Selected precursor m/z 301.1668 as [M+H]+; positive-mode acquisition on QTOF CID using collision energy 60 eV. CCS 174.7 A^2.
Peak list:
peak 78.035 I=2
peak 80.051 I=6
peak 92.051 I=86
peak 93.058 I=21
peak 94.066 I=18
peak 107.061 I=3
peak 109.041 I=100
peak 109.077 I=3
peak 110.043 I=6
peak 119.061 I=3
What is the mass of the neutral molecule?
300.1586
Formula:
C16H20N4O2
Major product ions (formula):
109.041 C5H5N2O+; 94.066 C6H8N+; 92.051 C6H6N+
Resolved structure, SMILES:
C1(CN(Cc2cccnc2)C(=O)c2cc(C)n[nH]2)CCCO1
Name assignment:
3-methyl-N-[(oxolan-2-yl)methyl]-N-[(pyridin-3-yl)methyl]-1H-pyrazole-5-carboxamide
